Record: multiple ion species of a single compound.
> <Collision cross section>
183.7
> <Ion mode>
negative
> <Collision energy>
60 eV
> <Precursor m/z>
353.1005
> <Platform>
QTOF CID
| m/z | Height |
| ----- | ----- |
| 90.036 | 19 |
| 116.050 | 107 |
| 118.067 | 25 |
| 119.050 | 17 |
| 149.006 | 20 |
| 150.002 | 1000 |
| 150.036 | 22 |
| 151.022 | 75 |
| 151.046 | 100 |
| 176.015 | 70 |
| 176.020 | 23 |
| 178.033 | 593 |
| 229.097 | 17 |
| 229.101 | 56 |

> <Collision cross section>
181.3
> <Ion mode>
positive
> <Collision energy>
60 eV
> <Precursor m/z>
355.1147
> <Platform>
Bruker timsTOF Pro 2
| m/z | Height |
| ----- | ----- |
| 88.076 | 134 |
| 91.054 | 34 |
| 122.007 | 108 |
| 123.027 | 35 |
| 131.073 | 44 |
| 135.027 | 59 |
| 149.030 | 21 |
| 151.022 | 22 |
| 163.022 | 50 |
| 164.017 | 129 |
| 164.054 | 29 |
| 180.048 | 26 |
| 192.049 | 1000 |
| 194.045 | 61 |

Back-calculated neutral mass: 354.1078 from 353.1005 as [M-H]-; 354.1074 from 355.1147 as [M+H]+.
1. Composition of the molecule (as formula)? C16H22N2O3S2
2. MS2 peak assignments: from the [M-H]- precursor, 178.033 C9H8NOS-; 151.046 C8H9NS-
3. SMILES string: CSCC(=O)Nc1sc2c(c1C(=O)N1CCOCC1)CCCC2
